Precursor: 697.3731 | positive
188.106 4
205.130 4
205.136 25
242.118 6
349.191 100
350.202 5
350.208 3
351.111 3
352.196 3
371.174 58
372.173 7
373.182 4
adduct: [2M+H]+
neutral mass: 348.1838
formula: C22H24N2O2
fragments: 349.191 C22H25N2O2+, 242.118 C15H16NO2+, 188.106 C12H14NO+
name: N-methyl-N-phenyl-1-(2-phenylcyclopropanecarbonyl)pyrrolidine-3-carboxamide
smiles: CN(C(=O)C1CCN(C(=O)C2CC2c2ccccc2)C1)c1ccccc1
instrument: Bruker timsTOF Pro 2
collision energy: 40 eV
ccs: 266.9
